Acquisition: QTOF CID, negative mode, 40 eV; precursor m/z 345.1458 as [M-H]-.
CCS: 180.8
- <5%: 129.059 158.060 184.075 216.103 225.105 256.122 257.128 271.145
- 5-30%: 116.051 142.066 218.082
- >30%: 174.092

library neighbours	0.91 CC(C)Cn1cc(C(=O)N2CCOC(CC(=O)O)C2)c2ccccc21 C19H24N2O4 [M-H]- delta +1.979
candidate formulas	C18H22N2O5 (+0.6 ppm), C11H27N2O8P (+7.4 ppm), C21H24ClFO (+9.0 ppm); 68 CHNOPSFCl formulas within 10 ppm
formula	C18H22N2O5
precursor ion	C18H21N2O5-
fragments	257.128 C15H17N2O2-; 174.092 C11H12NO-; 142.066 C10H8N-; 129.059 C9H7N-; 116.051 C8H6N-
groups	carboxylic acid, amide, methoxy, benzene ring, indole, morpholine
smiles	COCCn1cc(C(=O)N2CCOC(CC(=O)O)C2)c2ccccc21
